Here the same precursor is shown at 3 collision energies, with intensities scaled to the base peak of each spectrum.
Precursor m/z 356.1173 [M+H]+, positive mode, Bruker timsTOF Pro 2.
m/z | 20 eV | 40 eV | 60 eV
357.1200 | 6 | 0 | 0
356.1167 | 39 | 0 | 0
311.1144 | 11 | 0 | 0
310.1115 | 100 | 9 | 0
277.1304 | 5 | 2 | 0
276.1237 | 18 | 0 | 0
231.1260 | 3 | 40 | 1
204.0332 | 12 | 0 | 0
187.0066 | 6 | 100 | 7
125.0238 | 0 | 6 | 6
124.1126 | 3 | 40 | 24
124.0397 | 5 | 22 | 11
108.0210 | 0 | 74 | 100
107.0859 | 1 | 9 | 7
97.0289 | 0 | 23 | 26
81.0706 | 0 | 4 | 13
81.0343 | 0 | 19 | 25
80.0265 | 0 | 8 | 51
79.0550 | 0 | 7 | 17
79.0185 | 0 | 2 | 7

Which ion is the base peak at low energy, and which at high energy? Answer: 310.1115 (C15H20NO4S+) and 108.0210 (C6H4O2+), respectively.
1. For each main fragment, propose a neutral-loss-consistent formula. 310.1115 C15H20NO4S+, 276.1237 C15H18NO4+, 204.0332 C7H10NO4S+, 187.0066 C7H7O4S+, 124.1126 C8H14N+, 124.0397 C6H6NO2+, 108.0210 C6H4O2+, 97.0289 C5H5O2+
2. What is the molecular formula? C16H21NO6S
3. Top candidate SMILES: S(C)(=O)(=O)Cc1ccc(C(=O)N2C(C(=O)O)CC3CCCCC32)o1
